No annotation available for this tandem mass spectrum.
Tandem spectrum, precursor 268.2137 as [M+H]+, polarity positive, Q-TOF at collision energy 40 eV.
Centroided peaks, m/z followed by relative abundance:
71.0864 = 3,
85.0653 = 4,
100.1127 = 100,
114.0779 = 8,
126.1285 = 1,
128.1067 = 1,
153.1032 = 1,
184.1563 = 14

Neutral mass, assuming [M+H]+: 268.2137 - 1.0073 = 267.2064 Da.
Entry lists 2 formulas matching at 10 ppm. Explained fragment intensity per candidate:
C13H25N5O +1.9 ppm, 100%
C10H26FN5O2 -2.4 ppm, 79%
Selected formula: C13H25N5O (error +1.9 ppm, RDBE 4).
Annotated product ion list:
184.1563 C8H18N5+, loss of C5H8O
114.0779 C3H8N5+, loss of C10H18O
100.1127 C6H14N+, loss of C7H12N4O
85.0653 C5H9O+, loss of C8H17N5
Fragment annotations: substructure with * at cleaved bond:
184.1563 *N(CCc1nn[nH]n1)CC(C)(C)C
114.0779 *N(*)CCc1nn[nH]n1
100.1127 *CN(*)CC(C)(C)C
85.0653 *C(=O)CC(C)C
Hence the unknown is CC(C)CC(=O)N(CCc1nn[nH]n1)CC(C)(C)C, corresponding to C13H25N5O.
